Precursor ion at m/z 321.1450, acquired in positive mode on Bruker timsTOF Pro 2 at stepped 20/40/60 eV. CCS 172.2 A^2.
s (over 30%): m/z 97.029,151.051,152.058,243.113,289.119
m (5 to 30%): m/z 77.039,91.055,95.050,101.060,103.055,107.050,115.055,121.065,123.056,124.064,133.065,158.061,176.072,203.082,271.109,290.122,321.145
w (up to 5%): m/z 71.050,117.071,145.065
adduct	[M+H]+
formula	C16H20N2O5
name	2-(4-{[5-(3-methoxyoxolan-3-yl)-1,3,4-oxadiazol-2-yl]methoxy}phenyl)ethan-1-ol
smiles	COC1(c2nnc(COc3ccc(CCO)cc3)o2)CCOC1
